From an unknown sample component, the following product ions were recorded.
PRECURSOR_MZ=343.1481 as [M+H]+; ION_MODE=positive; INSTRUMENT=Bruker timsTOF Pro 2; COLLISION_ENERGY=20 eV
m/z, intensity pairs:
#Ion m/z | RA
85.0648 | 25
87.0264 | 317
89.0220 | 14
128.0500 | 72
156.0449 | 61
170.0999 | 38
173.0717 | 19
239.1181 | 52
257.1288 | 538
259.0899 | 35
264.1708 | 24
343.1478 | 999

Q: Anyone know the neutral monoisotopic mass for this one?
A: 342.1402
Q: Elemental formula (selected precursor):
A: C19H23N2O2S+
Q: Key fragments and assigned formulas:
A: 257.1288 C15H17N2O2+, 239.1181 C15H15N2O+, 156.0449 C10H6NO+, 128.0500 C9H6N+, 87.0264 C4H7S+
Q: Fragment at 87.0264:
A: C4H7S+
Q: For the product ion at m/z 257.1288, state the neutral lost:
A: C4H6S
Q: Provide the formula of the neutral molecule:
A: C19H22N2O2S
Q: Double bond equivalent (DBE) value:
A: 10
Q: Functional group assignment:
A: amide, thioether, benzene ring, pyridine
Q: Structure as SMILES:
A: O=C(c1nccc2ccccc12)N(CC1CCCO1)C1CCSC1
